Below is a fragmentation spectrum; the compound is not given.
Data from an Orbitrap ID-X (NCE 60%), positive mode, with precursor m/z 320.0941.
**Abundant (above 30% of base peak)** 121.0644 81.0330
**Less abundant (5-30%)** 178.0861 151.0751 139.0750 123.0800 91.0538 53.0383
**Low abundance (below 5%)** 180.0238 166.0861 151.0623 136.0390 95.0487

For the [M+H]+ case the neutral comes to 320.0941 - 1.0073 = 319.0868 Da.
Elemental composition C16H17NO4S (-3.2 ppm, RDBE 9), picked from 30 formulas within 5 ppm.
Fragment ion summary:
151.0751 C9H11O2+, loss of C7H7NO2S
121.0644 C8H9O+, loss of C8H9NO3S
91.0538 C7H7+, loss of C9H11NO4S; benzyl/tropylium
81.0330 C5H5O+, loss of C11H13NO3S
53.0383 C4H5+, loss of C12H13NO4S
Bond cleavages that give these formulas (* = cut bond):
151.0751 *C(*)c1cc(OC)ccc1OC
81.0330 *Cc1ccco1
The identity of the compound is COc1ccc(OC)c(C2SCC(=O)N2Cc2ccco2)c1, formula C16H17NO4S.
